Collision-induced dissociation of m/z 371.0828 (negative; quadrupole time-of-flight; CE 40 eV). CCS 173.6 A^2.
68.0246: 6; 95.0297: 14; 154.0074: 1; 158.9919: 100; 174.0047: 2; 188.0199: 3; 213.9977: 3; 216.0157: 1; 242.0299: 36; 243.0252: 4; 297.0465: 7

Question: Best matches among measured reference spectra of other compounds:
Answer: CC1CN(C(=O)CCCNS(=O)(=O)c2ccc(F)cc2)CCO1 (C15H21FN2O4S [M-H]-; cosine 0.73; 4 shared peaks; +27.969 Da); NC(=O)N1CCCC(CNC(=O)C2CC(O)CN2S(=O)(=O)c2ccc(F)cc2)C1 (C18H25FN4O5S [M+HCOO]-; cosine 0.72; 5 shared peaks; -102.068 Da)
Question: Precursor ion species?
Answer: [M+HCOO]-
Question: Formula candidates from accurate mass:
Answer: C13H15FN4O3S (-0.9 ppm), C11H18O11 (-1.0 ppm), C16H20ClO3P (+2.3 ppm), C12H14N4O7 (-5.1 ppm); 83 CHNOPSFCl formulas within 10 ppm
Question: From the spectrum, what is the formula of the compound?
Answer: C13H15FN4O3S
Question: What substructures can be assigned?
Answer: alcohol; sulfonamide; benzene ring; pyrrolidine; aryl fluoride
Question: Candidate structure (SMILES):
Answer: O=S(=O)(c1ccc(F)cc1)N1CCC(O)(Cn2ccnn2)C1
Question: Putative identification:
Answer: 1-(4-fluorobenzenesulfonyl)-3-[(1H-1,2,3-triazol-1-yl)methyl]pyrrolidin-3-ol
